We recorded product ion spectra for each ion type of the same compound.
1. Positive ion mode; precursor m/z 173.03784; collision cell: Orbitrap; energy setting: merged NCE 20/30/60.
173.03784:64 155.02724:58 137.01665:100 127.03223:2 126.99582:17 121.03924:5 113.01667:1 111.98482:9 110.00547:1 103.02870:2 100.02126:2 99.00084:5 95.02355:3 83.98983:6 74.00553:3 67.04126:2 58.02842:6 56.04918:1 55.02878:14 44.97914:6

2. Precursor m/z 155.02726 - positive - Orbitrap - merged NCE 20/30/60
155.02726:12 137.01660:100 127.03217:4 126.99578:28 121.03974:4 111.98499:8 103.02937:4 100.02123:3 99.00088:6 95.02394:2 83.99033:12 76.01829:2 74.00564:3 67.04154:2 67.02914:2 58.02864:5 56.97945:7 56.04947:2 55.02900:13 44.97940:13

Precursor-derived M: 172.0306 from 173.03784 as [M+H]+, 172.0305 from 155.02726 as [M+H-H2O]+.
formula	C6H8N2O2S
fragments	from the [M+H]+ precursor, 155.02724 C6H7N2OS+; 137.01665 C6H5N2S+; 126.99582 C4H3N2OS+; 111.98482 C4H2NOS+; 83.98983 C3H2NS+
name	5-(ethylamino)-1,3-thiazole-4-carboxylic acid
smiles	CCNc1scnc1C(=O)O
